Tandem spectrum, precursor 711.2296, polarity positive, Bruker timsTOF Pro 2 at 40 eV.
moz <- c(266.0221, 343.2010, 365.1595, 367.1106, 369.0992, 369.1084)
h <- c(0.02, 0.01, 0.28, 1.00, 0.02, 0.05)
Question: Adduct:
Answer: [2M+Na]+
Question: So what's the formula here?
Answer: C15H21FN2O4S
